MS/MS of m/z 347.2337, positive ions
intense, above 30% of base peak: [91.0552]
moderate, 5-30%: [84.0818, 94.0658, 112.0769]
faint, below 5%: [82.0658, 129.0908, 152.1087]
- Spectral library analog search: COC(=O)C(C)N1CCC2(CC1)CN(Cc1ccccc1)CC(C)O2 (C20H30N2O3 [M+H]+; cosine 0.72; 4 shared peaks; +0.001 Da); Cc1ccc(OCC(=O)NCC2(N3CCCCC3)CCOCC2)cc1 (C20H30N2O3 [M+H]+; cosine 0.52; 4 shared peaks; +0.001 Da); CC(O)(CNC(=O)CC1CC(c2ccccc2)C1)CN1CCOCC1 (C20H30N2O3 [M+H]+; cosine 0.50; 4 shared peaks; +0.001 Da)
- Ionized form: [M+H]+
- Which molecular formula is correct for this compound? C20H30N2O3
- What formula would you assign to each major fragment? 112.0769 C6H10NO+, 94.0658 C6H8N+, 91.0552 C7H7+, 84.0818 C5H10N+, 82.0658 C5H8N+
- Inferred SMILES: C(c1ccccc1)N(CCO)C(=O)C1CCN(C(=O)C(C)(C)C)CC1
- Instrument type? Bruker timsTOF Pro 2
- Collision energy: 60 eV
- Collision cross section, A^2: 183.4
